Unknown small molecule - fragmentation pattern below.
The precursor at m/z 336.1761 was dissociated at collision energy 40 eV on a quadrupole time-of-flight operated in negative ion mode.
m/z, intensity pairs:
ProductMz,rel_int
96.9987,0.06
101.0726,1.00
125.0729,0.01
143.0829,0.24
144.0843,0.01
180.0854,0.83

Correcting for [M-H]-, the parent compound comes out at 336.1761 + 1.0073 = 337.1834 Da.
10 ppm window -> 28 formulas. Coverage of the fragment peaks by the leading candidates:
C14H28FN3O3S -0.5 ppm, 100%
C17H27N3O2S +2.9 ppm, 100%
C14H25F2N3O4 +6.1 ppm, 100%
C10H24FN9OS +7.5 ppm, 100%
C14H23N7O3 -8.5 ppm, 97%
The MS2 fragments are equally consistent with C17H27N3O2S and with C14H25F2N3O4; C17H27N3O2S is the formula (+2.9 ppm, RDBE 6).
The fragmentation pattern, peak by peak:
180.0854 C10H14NS-, loss of C7H12N2O2
143.0829 C6H11N2O2-, loss of C11H15NS
101.0726 C4H9N2O-, loss of C13H17NOS
96.9987 C4H3NS-, loss of C13H23N2O2
Which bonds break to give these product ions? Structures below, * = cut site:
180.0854 *Cc1nc(C2CCCCC2)cs1
143.0829 *NC(=O)C(C)(C)NC(C)=O
101.0726 *NC(=O)C(C)(C)N*
96.9987 *Cc1nc(*)cs1
What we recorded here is N-[2-(4-cyclohexyl-1,3-thiazol-2-yl)ethyl]-2-acetamido-2-methylpropanamide, with formula C17H27N3O2S and SMILES CC(C)(NC(C)=O)C(=O)NCCc1nc(C2CCCCC2)cs1.
